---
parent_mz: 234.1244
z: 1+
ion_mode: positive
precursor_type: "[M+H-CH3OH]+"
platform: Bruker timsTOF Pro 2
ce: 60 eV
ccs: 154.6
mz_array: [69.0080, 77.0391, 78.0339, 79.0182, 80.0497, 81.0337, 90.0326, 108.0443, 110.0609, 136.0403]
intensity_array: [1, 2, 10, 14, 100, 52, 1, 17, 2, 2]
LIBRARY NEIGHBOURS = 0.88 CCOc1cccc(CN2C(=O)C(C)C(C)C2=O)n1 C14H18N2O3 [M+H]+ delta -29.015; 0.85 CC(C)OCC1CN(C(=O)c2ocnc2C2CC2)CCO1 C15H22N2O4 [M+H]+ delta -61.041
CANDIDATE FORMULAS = C13H19N3O3 (+2.6 ppm), C11H24NO4P (-3.6 ppm), C11H16FN7 (-6.7 ppm); 10 CHNOPSFCl formulas within 10 ppm
FORMULA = C13H19N3O3
SMILES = COCc1ccc(CNc2nnc(C(C)(C)C)o2)o1
NAME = 5-tert-butyl-N-{[5-(methoxymethyl)furan-2-yl]methyl}-1,3,4-oxadiazol-2-amine
